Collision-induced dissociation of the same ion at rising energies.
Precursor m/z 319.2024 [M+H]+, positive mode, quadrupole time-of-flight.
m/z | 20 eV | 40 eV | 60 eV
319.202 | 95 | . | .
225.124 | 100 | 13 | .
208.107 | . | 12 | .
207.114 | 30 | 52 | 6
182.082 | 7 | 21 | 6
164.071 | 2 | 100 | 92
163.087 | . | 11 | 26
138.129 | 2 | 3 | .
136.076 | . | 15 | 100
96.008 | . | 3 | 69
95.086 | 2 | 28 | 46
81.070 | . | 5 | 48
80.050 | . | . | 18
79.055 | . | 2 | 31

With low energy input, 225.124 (C11H17N2O3+) is the prominent product ion; with high energy input, 136.076 (C8H10NO+) is.
What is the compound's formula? C18H26N2O3. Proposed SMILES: O=C(c1coc(C2CCCC2)n1)N1CCOC2(CCCCC2)C1. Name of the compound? 4-(2-cyclopentyl-1,3-oxazole-4-carbonyl)-1-oxa-4-azaspiro[5.5]undecane.
